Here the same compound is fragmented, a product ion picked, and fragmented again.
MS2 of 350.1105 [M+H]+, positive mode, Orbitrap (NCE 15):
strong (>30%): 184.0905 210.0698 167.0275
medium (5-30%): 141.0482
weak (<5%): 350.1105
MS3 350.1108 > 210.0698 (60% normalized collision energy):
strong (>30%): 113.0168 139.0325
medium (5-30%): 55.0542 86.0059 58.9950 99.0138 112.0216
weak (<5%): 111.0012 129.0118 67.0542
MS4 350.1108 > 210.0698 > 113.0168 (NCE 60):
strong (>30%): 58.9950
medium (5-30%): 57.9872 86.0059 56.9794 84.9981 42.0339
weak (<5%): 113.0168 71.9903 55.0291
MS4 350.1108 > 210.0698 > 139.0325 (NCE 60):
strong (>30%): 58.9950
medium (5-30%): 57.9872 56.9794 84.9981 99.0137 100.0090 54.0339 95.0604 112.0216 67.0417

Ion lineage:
C15H20N5OS2+ -(C6H8N2S)-> C9H12N3OS+ -(C5H7NO)-> C4H5N2S+
C15H20N5OS2+ -(C6H8N2S)-> C9H12N3OS+ -(C3H5NO)-> C6H7N2S+
Formula: C15H19N5OS2. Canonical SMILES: O=C(Nc1nc(C2CC2)cs1)NC1CCN(c2nccs2)CC1.
